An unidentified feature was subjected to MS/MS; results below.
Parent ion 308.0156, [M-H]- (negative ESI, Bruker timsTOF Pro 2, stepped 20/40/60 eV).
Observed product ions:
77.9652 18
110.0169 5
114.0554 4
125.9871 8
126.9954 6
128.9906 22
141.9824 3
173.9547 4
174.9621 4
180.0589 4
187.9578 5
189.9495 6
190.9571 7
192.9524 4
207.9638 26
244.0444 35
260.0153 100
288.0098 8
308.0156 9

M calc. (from [M-H]-): 308.0156 + 1.0073 = 309.0229 Da
72 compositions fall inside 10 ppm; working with C11H13ClFNO4S (-2.9 ppm; RDBE 5).
Fragments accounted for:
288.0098 C11H11ClNO4S-, loss of hydrogen fluoride (FH)
260.0153 C10H11ClNO3S-, loss of CHFO
244.0444 C10H11FNO3S-, loss of CHClO
207.9638 C6H4ClFNO2S-, loss of C5H8O2
187.9578 C6H3ClNO2S-, loss of C5H9FO2
128.9906 C6H3ClF-, loss of C5H9NO4S
77.9652 NO2S-, loss of C11H12ClFO2
Proposed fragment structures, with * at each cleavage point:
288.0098 *c1cccc(Cl)c1S(=O)(=O)NC(C(=O)O)C(C)C
207.9638 *NS(=O)(=O)c1c(F)cccc1Cl
187.9578 *NS(=O)(=O)c1c(*)cccc1Cl
128.9906 *c1c(F)cccc1Cl
The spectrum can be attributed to (2R)-2-(2-chloro-6-fluorobenzenesulfonamido)-3-methylbutanoic acid, C11H13ClFNO4S, CC(C)C(NS(=O)(=O)c1c(F)cccc1Cl)C(=O)O.
